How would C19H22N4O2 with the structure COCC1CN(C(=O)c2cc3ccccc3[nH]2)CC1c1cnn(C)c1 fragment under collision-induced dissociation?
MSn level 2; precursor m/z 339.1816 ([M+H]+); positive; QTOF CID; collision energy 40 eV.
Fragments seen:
+++ (30-100%): 144.0450	167.1186
++ (5-30%): 89.0385	95.0604	116.0498	121.0763	133.0762	135.0923	147.0921	164.1183	196.1450
+ (0-5%): 85.0648	94.0651	106.0654	109.0761	132.0686	190.0987
